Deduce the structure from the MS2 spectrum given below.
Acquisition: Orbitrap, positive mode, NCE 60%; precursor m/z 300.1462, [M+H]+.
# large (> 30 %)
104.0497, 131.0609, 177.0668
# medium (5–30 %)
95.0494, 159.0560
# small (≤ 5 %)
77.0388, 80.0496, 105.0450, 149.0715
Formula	C15H17N5O2
Smiles	CCc1noc(CN(C)C(=O)c2cc(C)cc3cn[nH]c23)n1
